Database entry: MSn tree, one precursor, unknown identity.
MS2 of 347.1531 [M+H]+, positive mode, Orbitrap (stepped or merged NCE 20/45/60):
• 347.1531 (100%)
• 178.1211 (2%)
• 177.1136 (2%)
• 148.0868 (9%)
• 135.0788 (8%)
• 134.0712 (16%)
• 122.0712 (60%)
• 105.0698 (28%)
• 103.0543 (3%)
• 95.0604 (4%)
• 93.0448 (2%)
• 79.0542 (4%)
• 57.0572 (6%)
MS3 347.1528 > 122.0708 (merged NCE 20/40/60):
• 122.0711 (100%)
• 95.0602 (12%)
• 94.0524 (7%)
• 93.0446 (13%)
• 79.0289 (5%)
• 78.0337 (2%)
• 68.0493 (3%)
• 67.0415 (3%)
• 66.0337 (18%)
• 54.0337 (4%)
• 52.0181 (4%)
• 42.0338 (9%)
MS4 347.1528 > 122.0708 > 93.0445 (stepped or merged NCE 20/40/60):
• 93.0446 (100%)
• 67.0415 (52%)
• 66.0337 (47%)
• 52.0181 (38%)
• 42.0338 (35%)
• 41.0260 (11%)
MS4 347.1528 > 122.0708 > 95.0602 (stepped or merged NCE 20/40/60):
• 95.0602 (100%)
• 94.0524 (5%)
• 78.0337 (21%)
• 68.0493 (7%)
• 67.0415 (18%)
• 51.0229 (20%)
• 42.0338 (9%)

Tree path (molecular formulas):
C17H23N4O2S+ -(C11H15NO2S)-> C6H8N3+ -(CH3N)-> C5H5N2+
C17H23N4O2S+ -(C11H15NO2S)-> C6H8N3+ -(CHN)-> C5H7N2+
- What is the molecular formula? C17H22N4O2S
- Report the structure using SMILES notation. c1ccc(CCS(=O)(=O)N(C)C2CN(c3ccc(C)nn3)C2)cc1
